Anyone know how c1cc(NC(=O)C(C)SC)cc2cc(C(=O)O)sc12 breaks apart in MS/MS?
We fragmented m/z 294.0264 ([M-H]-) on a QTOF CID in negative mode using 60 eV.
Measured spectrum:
(147.015 100)
(187.012 51)
(120.003 44)
(148.025 30)
(133.992 3)
Ion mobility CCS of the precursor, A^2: 270.2
